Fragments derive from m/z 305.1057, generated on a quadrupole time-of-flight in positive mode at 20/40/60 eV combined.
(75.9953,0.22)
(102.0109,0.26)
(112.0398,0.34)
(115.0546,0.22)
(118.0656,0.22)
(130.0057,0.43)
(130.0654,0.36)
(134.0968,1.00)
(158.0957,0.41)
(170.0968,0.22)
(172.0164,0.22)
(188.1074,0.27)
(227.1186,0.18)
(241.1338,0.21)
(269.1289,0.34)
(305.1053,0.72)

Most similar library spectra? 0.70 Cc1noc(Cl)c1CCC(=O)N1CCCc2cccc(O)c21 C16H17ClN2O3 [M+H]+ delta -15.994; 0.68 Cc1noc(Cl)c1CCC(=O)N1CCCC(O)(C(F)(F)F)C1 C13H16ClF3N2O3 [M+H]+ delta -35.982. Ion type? [M+H]+. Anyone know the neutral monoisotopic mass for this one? 304.0979. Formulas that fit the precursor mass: C12H18FN2O4P (-1.3 ppm), C16H17ClN2O2 (+1.9 ppm), C15H17N2O3P (+2.4 ppm), C10H22Cl2N2O4 (+9.1 ppm); 54 CHNOPSFCl formulas within 10 ppm. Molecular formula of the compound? C16H17ClN2O2. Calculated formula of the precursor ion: C16H18ClN2O2+. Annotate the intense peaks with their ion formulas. 158.0957 C11H12N+, 134.0968 C9H12N+, 130.0057 C5H5ClNO+. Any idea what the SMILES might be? C=CCN(C(=O)CCc1c(C)noc1Cl)c1ccccc1. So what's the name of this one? 3-(5-chloro-3-methyl-1,2-oxazol-4-yl)-N-phenyl-N-(prop-2-en-1-yl)propanamide.
